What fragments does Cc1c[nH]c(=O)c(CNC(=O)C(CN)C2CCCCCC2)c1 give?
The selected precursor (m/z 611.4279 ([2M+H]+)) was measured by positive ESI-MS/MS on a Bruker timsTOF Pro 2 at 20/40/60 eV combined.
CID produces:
tall | 306.2180 [C17H28N3O2+]
medium | 122.0613 [C7H8NO+] 139.0874 [C7H11N2O+] 277.1925 [C16H25N2O2+]
Collision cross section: 260.0
